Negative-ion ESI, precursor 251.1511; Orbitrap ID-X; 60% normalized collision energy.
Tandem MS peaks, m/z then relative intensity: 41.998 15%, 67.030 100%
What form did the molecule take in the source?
[M-H]-
Candidate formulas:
C12H20N4O2 (-1.0 ppm), C7H21ClN8 (+2.4 ppm), C11H24O6 (+4.3 ppm)
Give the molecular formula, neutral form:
C12H20N4O2
Parent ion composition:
C12H19N4O2-
Canonical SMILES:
O=C(NCCn1ccnc1)N1CCCC(CO)C1
